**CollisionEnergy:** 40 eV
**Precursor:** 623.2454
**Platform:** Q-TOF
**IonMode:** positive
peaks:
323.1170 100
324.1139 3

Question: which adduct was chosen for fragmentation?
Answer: [2M+Na]+
Question: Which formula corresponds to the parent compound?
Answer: C17H17FN2O2
Question: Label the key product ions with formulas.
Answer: 323.1170 C17H17FN2NaO2+
Question: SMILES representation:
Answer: CCOc1ccc(C(=O)N2CCC2c2ccc(F)cc2)cn1
